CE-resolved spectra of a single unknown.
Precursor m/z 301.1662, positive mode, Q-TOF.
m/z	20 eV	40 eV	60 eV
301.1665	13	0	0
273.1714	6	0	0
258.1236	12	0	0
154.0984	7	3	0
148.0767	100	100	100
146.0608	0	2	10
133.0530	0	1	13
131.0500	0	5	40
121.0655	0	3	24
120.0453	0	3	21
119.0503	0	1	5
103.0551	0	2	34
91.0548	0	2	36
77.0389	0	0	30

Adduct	[M+H]+
Formula	C16H20N4O2
Smiles	CCN(C(=O)C1NCCOc2ccccc21)c1cnn(C)c1
Name	N-ethyl-N-(1-methyl-1H-pyrazol-4-yl)-2,3,4,5-tetrahydro-1,4-benzoxazepine-5-carboxamide
